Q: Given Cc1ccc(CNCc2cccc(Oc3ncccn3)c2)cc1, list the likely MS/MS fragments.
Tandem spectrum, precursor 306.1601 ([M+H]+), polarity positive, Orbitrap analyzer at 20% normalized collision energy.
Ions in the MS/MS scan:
(306.1598 6) [C19H20N3O+];
(289.1336 10) [C19H17N2O+];
(200.0817 3) [C11H10N3O+];
(185.0709 7) [C11H9N2O+];
(105.0696 100) [C8H9+]
